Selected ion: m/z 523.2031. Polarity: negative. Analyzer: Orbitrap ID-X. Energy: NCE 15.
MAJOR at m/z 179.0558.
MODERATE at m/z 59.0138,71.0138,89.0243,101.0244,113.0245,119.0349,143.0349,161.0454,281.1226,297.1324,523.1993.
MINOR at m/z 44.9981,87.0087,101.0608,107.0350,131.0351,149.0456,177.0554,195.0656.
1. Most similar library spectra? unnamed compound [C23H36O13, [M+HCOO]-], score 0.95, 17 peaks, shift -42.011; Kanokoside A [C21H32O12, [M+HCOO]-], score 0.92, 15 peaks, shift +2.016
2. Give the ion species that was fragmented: [M+HCOO]-
3. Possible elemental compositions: C21H34O12 (-0.3 ppm), C24H37Cl2FO4 (-0.8 ppm), C24H32FN2O5P (+3.4 ppm), C25H33Cl2FN4 (-3.6 ppm); 124 CHNOPSFCl formulas within 5 ppm
4. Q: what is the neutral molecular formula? C21H34O12
5. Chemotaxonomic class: Prenol lipids / Terpene glycosides
6. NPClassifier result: Terpenoids > Monoterpenoids
7. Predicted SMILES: CC(C)CC(=O)OC1OC=C(COC2OC(CO)C(O)C(O)C2O)C2CC(O)C(O)(CO)C12
8. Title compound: Kanokoside B
9. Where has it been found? Viburnum suspensum, Viburnum tinus
